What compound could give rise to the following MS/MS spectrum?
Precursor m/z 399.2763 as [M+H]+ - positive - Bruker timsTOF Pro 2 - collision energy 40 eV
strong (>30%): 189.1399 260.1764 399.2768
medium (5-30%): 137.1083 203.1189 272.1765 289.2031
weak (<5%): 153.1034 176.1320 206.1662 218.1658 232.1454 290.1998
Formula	C23H34N4O2
Smiles	Cn1c(C2CCCN2C(=O)C2CN(C(=O)C3CCCCC3)C2)nc2c1CCCC2
